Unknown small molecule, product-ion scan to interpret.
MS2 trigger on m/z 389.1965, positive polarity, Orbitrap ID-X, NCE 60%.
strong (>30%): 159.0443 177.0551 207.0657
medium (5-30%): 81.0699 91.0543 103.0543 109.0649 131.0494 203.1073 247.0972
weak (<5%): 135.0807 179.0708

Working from [M+H]+: M = 389.1965 - 1.0073 = 388.1892 Da.
A 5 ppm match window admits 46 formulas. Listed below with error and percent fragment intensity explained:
C22H28O6 +1.6 ppm, 100%
C20H30F2O3S +2.2 ppm, 70%
C15H31ClF2N4OS +4.4 ppm, 80%
The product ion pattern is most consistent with C22H28O6 (mass error +1.6 ppm, RDBE 9).
Interpreting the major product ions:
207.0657 C11H11O4+, loss of C11H18O2
177.0551 C10H9O3+, loss of C12H20O3
159.0443 C10H7O2+, loss of C12H22O4
131.0494 C9H7O+, loss of C13H22O5
103.0543 C8H7+, loss of C14H22O6
91.0543 C7H7+, loss of C15H22O6; benzyl/tropylium
81.0699 C6H9+, loss of C16H20O6
Substructures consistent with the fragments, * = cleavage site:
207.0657 *Cc1c(O)c2c(c(C)c1OC)COC2=O
Chemical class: Prenol lipids / Terpene lactones
It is Mycophenolic acid IV, C22H28O6; SMILES string COc1c(C)c2c(c(O)c1CC=C(C)CCC=C(C)CCC(=O)O)C(=O)OC2.
A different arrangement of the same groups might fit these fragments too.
